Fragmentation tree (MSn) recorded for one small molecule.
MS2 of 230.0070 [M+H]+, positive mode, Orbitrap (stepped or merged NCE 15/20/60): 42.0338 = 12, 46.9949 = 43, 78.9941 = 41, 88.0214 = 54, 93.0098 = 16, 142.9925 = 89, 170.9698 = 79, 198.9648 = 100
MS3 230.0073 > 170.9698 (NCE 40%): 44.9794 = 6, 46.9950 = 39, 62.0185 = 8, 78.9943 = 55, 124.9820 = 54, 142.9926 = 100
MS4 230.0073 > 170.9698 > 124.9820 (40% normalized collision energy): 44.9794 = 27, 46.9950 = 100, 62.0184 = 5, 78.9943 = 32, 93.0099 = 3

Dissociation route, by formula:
C5H13NO3PS2+ -(C2H5NO)-> C3H8O2PS2+ -(CH2S)-> C2H6O2PS+
FORMULA	C5H12NO3PS2
NAME	dimethoate
SMILES	CNC(=O)CSP(=S)(OC)OC
